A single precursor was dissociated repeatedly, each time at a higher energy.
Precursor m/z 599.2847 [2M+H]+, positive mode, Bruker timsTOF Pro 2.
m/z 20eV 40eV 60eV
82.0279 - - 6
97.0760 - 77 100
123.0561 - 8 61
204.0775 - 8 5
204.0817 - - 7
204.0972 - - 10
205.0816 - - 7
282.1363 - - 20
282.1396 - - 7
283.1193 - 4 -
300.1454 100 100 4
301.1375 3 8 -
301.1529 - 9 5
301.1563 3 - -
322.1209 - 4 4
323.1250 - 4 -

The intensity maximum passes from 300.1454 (C15H18N5O2+) at low energy to 97.0760 (C5H9N2+) at high energy.
Formula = C15H17N5O2
Smiles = n1(C)ncc(C(=O)Nc2cccc(N3CCNC3=O)c2)c1C
